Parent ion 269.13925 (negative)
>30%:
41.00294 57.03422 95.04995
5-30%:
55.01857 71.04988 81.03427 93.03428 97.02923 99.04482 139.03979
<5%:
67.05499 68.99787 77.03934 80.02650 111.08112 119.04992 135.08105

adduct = [M-H]-
formula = C14H22O5
fragments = 97.02923 C5H5O2-, 95.04995 C6H7O-, 71.04988 C4H7O-, 57.03422 C3H5O-, 41.00294 C2HO-
groups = alcohol
smiles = Cc1c(O)cc(CC(O)C(C)C(O)C(C)C)oc1=O
instrument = Orbitrap ID-X
collision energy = 60% (normalized)
